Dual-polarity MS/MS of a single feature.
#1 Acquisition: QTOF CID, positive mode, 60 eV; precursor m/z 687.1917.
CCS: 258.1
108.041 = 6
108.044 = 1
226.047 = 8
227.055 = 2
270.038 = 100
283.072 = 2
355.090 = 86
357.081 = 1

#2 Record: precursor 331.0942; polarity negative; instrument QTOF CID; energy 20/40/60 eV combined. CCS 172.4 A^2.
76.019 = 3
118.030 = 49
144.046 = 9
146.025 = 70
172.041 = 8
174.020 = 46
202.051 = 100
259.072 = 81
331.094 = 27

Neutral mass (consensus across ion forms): 332.1012 from 687.1917 as [2M+Na]+, 332.1015 from 331.0942 as [M-H]-
formula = C16H16N2O6
fragments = from the [M-H]- precursor, 259.072 C13H11N2O4-, 202.051 C11H8NO3-, 174.020 C9H4NO3-, 146.025 C8H4NO2-, 144.046 C9H6NO-
smiles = CN(CCC(=O)O)C(=O)c1ncoc1-c1ccc2c(c1)OCCO2
